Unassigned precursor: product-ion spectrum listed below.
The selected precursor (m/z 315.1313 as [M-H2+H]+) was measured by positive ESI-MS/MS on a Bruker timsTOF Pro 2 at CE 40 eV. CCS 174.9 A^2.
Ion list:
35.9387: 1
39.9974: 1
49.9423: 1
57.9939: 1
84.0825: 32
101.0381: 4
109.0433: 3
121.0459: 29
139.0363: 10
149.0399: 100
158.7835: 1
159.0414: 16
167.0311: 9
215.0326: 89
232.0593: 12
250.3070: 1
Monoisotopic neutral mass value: 316.1399. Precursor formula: C15H18F3N2O2+. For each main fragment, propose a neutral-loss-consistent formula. 232.0593 C10H9F3NO2+, 215.0326 C10H6F3O2+, 159.0414 C8H6F3+, 149.0399 C9H6FO+, 101.0381 C8H5+, 84.0825 C5H10N+. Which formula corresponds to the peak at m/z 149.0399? C9H6FO+. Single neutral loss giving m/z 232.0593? C5H9N. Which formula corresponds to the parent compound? C15H19F3N2O2. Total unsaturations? 6. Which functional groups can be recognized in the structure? amide, primary amine, benzene ring, pyrrolidine, trifluoromethyl. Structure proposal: NCC1CCCN1C(=O)CCc1ccccc1OC(F)(F)F.
